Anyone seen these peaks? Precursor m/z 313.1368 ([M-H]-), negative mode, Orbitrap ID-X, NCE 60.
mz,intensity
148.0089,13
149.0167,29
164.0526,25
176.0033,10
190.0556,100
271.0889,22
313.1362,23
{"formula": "C18H22N2OS", "smiles": "CC1CCc2c(sc(NC(=O)C3CC4CCC3C4)c2C#N)C1"}
